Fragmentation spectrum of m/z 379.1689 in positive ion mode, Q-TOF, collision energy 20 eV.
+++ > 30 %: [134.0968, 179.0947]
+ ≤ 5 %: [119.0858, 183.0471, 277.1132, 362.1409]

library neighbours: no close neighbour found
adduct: [M+NH4]+
neutral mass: 361.1348
formula: C19H23NO4S
fragments: 362.1409 C19H24NO4S+, 179.0947 C10H13NO2+, 134.0968 C9H12N+
rdbe: 9
name: 2-methyl-2-[4-(2,4,6-trimethylbenzenesulfonamido)phenyl]propanoic acid
smiles: Cc1cc(C)c(S(=O)(=O)Nc2ccc(C(C)(C)C(=O)O)cc2)c(C)c1
